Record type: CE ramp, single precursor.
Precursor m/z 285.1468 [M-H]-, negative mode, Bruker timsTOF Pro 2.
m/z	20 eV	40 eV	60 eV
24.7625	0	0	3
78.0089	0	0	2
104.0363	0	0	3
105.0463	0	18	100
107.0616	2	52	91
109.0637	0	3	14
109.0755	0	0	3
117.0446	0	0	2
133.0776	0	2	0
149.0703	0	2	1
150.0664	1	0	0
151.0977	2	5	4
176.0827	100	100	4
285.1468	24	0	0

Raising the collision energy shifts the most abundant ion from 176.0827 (C9H10N3O-) to 105.0463 (C6H5N2-).
Q: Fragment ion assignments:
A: 176.0827 C9H10N3O-, 107.0616 C6H7N2-, 105.0463 C6H5N2-
Q: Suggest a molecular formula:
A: C14H18N6O
Q: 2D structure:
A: c1(C(=O)N2CCn3c(CC)nnc3C2)n[nH]c2c1CCC2
